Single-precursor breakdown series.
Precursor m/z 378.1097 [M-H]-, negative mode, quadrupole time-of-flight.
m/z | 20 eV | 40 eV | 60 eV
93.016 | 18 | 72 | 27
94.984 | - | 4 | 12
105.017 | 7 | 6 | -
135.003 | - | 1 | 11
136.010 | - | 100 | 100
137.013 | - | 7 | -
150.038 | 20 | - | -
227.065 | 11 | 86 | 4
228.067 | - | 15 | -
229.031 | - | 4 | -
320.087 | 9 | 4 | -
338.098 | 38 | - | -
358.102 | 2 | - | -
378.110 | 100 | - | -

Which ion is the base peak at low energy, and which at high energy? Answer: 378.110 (C18H18F2N3O2S-) and 136.010 (C6H4N2S-), respectively.
Candidate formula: C18H19F2N3O2S. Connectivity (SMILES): Cc1nn(Cc2ccccc2)c2sc(C(=O)NCCC(O)C(F)F)cc12.
